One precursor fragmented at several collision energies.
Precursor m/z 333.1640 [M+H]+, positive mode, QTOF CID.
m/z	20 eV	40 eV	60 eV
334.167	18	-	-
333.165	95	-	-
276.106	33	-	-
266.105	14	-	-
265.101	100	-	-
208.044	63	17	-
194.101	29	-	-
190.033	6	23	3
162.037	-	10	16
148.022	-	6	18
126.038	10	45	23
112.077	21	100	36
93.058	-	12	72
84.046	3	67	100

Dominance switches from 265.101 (C13H17N2O2S+) to 84.046 (C4H6NO+) across the collision energy range.
Write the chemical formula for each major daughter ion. 276.106 C15H18NO2S+, 265.101 C13H17N2O2S+, 208.044 C10H10NO2S+, 194.101 C11H16NS+, 190.033 C10H8NOS+, 162.037 C9H8NS+, 148.022 C8H6NS+, 126.038 C6H8NS+
Empirical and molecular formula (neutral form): C18H24N2O2S
Deduced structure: O=C1CC(C(=O)Nc2ccccc2SC2CCCC2)CN1CC
